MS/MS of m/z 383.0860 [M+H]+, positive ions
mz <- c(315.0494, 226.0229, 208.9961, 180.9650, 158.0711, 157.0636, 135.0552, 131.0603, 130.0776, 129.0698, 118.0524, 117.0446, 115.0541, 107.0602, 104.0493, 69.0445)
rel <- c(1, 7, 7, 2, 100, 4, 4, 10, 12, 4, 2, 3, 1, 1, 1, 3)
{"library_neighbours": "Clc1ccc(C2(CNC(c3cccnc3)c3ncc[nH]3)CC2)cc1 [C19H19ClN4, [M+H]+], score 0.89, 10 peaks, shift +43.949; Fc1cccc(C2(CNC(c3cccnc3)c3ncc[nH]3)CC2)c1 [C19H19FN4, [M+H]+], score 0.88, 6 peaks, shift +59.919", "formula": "C19H19BrN4", "fragments": "226.0229 C10H13BrN+, 208.9961 C10H10Br+, 158.0711 C9H8N3+, 131.0603 C8H7N2+, 130.0776 C10H10+", "smiles": "Brc1cccc(C2(CNC(c3cccnc3)c3ncc[nH]3)CC2)c1", "instrument": "Orbitrap ID-X", "collision_energy": "merged NCE 15/20/60"}
